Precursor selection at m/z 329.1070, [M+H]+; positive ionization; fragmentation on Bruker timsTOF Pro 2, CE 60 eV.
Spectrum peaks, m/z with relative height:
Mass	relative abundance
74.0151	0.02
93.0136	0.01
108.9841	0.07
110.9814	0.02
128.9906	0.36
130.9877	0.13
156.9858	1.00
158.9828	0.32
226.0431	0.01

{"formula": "C15H18ClFN2O3", "smiles": "C1CN(C(=O)c2c(F)cccc2Cl)CCN1CCC(=O)OC"}
